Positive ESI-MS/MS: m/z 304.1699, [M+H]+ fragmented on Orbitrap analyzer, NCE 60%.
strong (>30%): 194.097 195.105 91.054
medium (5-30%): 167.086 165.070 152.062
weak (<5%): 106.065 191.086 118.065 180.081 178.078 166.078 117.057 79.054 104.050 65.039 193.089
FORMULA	C21H21NO
PRECURSOR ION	C21H22NO+
FRAGMENTS	195.105 C14H13N+; 194.097 C14H12N+; 191.086 C15H11+; 167.086 C13H11+; 165.070 C13H9+; 118.065 C8H8N+; 106.065 C7H8N+; 91.054 C7H7+
GROUPS	alcohol, primary amine, benzene ring
SMILES	c1(C(O)(c2ccccc2)C(N)Cc2ccccc2)ccccc1
